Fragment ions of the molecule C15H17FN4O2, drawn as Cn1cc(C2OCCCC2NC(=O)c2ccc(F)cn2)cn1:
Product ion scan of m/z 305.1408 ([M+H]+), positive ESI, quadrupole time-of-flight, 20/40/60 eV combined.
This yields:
82.0656 21 C5H8N+
83.0607 32 C4H7N2+
95.0608 532 C5H7N2+
96.0248 66 C5H3FN+
109.0768 83
123.0550 29 C6H7N2O+
124.0200 22 C6H3FNO+
137.0716 133
165.1027 999 C9H13N2O+
223.0877 23 C11H12FN2O2+
Collision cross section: 171.1
